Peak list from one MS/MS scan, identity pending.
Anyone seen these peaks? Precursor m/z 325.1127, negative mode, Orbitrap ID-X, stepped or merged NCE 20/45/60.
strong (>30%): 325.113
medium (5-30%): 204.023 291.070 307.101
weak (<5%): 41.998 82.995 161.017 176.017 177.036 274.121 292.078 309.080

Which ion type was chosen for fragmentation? [M-H]-
Monoisotopic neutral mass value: 326.1201
Fragment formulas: 307.101 C17H15N4S-; 291.070 C16H11N4S-; 204.023 C9H6N3OS-
List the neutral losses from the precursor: H2O (water) to 307.101
Candidate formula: C17H18N4OS
Structure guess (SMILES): Cc1sc(-c2ccn[nH]2)cc1NC(=O)c1cccc(N(C)C)c1
Library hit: 3-(DIMETHYLAMINO)-N-[2-METHYL-5-(1H-PYRAZOL-5-YL)THIOPHEN-3-YL]BENZAMIDE
